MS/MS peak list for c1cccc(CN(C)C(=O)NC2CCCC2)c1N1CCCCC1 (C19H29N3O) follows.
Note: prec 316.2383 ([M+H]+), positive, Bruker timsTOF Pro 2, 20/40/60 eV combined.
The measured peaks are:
strong (>30%): 174.1288 [C12H16N+]
medium (5-30%): 91.0550 [C7H7+] 118.0660 [C8H8N+] 131.0737 [C9H9N+] 146.0973 [C10H12N+] 316.2392 [C19H30N3O+]
weak (<5%): 117.0583 [C8H7N+] 130.0659 [C9H8N+] 144.0816 [C10H10N+]
Ion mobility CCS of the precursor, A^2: 177.8
